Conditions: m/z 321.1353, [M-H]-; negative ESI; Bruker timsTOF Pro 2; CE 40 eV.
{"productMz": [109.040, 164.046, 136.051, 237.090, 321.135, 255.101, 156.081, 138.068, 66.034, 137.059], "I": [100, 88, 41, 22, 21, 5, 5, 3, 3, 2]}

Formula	C18H18N4O2
Name	N-[(4-methyl-6-oxo-1,6-dihydropyrimidin-2-yl)methyl]-4-[(1H-pyrrol-1-yl)methyl]benzamide
Smiles	Cc1cc(=O)[nH]c(CNC(=O)c2ccc(Cn3cccc3)cc2)n1
